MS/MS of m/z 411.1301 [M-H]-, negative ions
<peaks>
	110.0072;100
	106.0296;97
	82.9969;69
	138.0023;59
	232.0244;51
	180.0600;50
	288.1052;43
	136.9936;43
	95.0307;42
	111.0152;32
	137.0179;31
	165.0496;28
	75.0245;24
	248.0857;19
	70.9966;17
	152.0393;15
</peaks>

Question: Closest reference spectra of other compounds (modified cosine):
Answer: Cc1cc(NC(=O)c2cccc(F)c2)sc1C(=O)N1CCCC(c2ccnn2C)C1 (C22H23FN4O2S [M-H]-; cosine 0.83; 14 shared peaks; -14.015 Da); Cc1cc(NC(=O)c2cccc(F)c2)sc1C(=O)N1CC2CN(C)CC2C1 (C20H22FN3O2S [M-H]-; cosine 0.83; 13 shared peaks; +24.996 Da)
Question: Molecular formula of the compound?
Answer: C21H21FN4O2S
Question: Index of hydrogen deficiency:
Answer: 13
Question: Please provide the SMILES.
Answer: Cc1cc(NC(=O)c2cccc(F)c2)sc1C(=O)N1CCC(c2nccn2C)C1
Question: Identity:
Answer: 3-fluoro-N-{4-methyl-5-[3-(1-methyl-1H-imidazol-2-yl)pyrrolidine-1-carbonyl]thiophen-2-yl}benzamide
Question: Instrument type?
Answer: Bruker timsTOF Pro 2
Question: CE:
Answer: 60 eV
Question: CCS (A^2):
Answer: 201.9
